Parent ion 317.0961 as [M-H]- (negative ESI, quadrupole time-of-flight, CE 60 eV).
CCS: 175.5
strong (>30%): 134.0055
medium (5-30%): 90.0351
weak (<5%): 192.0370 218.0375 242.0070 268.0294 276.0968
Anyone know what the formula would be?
C16H18N2O3S
Determine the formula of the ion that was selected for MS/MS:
C16H17N2O3S-
Which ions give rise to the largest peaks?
192.0370 C9H8N2OS-; 90.0351 C6H4N-
Tentative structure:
O=C(O)CCC1CCCCN1C(=O)c1cnc2ccsc2c1
